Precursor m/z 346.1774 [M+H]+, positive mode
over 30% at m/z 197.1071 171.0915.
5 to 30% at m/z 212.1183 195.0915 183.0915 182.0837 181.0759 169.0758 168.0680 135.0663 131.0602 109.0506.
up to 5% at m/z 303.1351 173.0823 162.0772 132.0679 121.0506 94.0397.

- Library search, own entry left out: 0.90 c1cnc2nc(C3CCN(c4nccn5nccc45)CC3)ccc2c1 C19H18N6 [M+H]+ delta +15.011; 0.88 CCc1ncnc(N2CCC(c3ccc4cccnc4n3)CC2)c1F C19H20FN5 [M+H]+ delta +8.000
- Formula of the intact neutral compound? C19H19N7
- Assign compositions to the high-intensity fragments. 197.1071 C13H13N2+; 171.0915 C11H11N2+; 169.0758 C11H9N2+; 168.0680 C11H8N2+; 135.0663 C6H7N4+
- Proposed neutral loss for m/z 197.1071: C6H7N5
- Groups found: pyridine; piperidine
- Which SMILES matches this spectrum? c1ccc2ccc(C3CCN(c4nccn5c(C)nnc45)CC3)nc2n1
- Chemical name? 2-(1-{3-methyl-[1,2,4]triazolo[4,3-a]pyrazin-8-yl}piperidin-4-yl)-1,8-naphthyridine
- Instrument: Orbitrap ID-X
- Collision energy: NCE 60
